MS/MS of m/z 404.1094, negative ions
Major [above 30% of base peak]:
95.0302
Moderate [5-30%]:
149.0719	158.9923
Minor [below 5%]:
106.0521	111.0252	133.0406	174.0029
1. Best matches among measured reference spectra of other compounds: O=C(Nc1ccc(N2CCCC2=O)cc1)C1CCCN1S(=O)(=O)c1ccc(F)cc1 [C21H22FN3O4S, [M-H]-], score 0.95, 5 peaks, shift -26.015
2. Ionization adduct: [M-H]-
3. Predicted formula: C19H20FN3O4S
4. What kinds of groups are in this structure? amide, sulfonamide, benzene ring, pyrrolidine, aryl fluoride
5. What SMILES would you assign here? CC(=O)Nc1ccc(NC(=O)C2CCCN2S(=O)(=O)c2ccc(F)cc2)cc1
6. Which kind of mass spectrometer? Bruker timsTOF Pro 2
7. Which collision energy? 60 eV
8. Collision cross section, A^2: 189.7
